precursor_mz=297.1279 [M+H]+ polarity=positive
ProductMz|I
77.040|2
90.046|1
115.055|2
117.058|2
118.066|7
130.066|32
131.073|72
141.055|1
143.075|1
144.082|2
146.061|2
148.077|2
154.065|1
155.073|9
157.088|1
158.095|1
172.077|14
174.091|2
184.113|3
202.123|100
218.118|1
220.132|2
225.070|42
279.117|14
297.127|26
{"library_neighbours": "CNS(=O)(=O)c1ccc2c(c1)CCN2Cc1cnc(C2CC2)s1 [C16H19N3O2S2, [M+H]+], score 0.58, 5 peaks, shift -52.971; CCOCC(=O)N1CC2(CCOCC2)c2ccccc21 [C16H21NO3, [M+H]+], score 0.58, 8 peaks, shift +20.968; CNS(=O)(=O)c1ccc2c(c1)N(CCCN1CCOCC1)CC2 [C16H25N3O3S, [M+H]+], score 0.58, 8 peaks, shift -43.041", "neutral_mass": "296.1195", "formula": "C14H20N2O3S", "fragments": "279.117 C14H19N2O2S+; 225.070 C10H13N2O2S+; 202.123 C13H16NO+; 172.077 C11H10NO+; 131.073 C9H9N+; 130.066 C9H8N+; 118.066 C8H8N+", "groups": "aniline nitrogen, sulfonamide, benzene ring", "smiles": "CNS(=O)(=O)c1ccc2c(c1)N(CC1CCOC1)CC2", "instrument": "Bruker timsTOF Pro 2", "collision_energy": "stepped 20/40/60 eV", "ccs": "168.9"}
